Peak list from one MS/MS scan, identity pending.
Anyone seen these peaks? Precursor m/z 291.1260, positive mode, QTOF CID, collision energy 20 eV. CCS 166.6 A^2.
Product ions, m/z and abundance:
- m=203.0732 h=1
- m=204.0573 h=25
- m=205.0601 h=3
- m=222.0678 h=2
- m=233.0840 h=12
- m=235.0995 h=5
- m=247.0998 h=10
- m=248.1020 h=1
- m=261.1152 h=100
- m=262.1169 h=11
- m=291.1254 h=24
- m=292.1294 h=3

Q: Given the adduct [M+H]+, what is the neutral mass? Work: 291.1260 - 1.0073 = 290.1187 Da.
Elemental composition C14H15FN4O2 (+2.8 ppm, RDBE 9), picked from 30 formulas within 10 ppm.
Fragment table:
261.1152 C13H14FN4O+, loss of formaldehyde (CH2O)
247.0998 C12H12FN4O+, loss of C2H4O
235.0995 C11H12FN4O+, loss of C3H4O
233.0840 C11H10FN4O+, loss of C3H6O
204.0573 C10H7FN3O+, loss of C4H9NO
Rough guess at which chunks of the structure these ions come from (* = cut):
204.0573 *C(=O)c1nc(C)n(-c2ccc(F)cc2)n1
The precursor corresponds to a C14H15FN4O2 species with structure Cc1nc(C(=O)N2CCCOC2)nn1-c1ccc(F)cc1.
